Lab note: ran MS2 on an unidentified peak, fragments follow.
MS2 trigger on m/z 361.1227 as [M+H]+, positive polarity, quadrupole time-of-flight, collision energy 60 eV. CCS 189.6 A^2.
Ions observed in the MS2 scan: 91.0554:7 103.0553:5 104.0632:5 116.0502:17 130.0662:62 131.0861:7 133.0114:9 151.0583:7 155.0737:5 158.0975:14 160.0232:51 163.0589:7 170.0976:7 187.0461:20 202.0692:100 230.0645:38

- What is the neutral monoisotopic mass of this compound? 360.1144
- Fragment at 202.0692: C12H12NS+
- Based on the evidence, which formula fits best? C18H20N2O4S
- Which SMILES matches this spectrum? c1cc(C(C)C)ccc1-c1nc(C(=O)N2CCOCC2C(=O)O)cs1
